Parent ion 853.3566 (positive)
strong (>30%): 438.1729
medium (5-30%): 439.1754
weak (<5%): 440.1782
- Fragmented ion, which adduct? [2M+Na]+
- Exact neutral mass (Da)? 415.1831
- Molecular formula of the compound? C18H24F3N5O3
- Which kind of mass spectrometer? Bruker timsTOF Pro 2
- Which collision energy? 40 eV
- Collision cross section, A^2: 273.4
